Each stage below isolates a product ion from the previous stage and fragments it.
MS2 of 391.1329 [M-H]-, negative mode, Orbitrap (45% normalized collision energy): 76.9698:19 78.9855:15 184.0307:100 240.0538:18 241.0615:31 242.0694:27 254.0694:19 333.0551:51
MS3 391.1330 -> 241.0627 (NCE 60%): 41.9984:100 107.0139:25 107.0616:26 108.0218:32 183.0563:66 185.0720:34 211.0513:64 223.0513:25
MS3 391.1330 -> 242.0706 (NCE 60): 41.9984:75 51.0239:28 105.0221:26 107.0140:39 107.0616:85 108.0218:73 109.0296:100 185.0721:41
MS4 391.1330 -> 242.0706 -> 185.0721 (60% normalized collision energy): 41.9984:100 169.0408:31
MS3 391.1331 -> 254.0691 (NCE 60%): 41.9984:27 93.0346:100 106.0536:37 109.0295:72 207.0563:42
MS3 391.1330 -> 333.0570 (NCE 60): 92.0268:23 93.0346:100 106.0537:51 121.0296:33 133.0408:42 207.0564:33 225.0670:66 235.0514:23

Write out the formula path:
C19H23N2O5S- -(C4H10)-> C15H13N2O5S-
FORMULA: C19H24N2O5S
SMILES: c1(OCC)cc(C(=O)Nc2cccc(NS(C)(=O)=O)c2)ccc1OCCC
